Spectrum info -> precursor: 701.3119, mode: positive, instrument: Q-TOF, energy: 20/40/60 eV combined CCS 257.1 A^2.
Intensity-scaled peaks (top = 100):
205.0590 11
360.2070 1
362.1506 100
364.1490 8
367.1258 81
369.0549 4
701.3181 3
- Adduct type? [2M+Na]+
- Suggest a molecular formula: C16H25N3O3S
- Annotated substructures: amide, sulfone, pyrazole
- Connectivity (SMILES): Cc1cc(C(=O)N(C2CCCCC2)C2CCS(=O)(=O)C2)n(C)n1
